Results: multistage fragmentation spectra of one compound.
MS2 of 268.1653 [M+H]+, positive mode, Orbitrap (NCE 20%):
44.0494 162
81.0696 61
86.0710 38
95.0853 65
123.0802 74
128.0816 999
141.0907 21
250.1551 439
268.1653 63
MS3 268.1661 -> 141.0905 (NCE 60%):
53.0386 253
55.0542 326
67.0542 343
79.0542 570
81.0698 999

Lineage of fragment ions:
C13H22N3O3+ -(C5H9N3O)-> C8H13O2+
1. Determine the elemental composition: C13H21N3O3
2. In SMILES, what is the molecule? C1CCCC(O)C1CC(=O)N(C)Cc1noc(C)n1
